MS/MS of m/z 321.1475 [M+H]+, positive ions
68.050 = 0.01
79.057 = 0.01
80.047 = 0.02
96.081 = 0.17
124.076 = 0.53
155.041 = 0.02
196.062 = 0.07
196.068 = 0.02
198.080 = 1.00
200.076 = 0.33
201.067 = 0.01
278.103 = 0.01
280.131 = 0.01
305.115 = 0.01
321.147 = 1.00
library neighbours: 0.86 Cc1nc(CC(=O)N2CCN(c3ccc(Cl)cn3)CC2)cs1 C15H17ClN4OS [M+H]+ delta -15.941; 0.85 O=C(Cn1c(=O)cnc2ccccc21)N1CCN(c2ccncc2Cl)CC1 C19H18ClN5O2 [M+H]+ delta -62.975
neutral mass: 320.1404
candidate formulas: C16H21ClN4O (-0.5 ppm), C16H29ClS2 (+0.9 ppm), C13H22ClFN4O2 (-4.1 ppm), C9H17F5N6O (+5.7 ppm), C7H22F2N8S2 (+7.9 ppm); 45 CHNOPSFCl formulas within 10 ppm
formula: C16H21ClN4O
fragments: 198.080 C9H13ClN3+, 196.062 C9H11ClN3+, 124.076 C7H10NO+, 96.081 C6H10N+
groups: amide, secondary amine, pyridine, piperazine, pyrrolidine, aryl chloride
smiles: O=C(C1CC2CNCC21)N1CCN(c2ncccc2Cl)CC1
name: rac-(1R,5R,6R)-6-[4-(3-chloropyridin-2-yl)piperazine-1-carbonyl]-3-azabicyclo[3.2.0]heptane
instrument: Bruker timsTOF Pro 2
collision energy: 20 eV
ccs: 183.7
